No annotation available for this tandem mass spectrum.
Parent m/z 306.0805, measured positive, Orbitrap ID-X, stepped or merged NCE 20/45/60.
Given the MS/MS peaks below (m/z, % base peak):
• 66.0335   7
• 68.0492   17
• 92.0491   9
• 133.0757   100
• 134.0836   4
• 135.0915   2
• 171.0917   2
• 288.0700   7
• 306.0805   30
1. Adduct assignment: [M+H]+
2. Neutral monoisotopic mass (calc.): 305.0731
3. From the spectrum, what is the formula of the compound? C15H13ClFN3O
4. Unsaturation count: 10
5. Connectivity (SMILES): Cc1cc(C(=O)Nc2ccc(F)cc2Cl)nc(C2CC2)n1
6. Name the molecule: N-(2-chloro-4-fluorophenyl)-2-cyclopropyl-6-methylpyrimidine-4-carboxamide
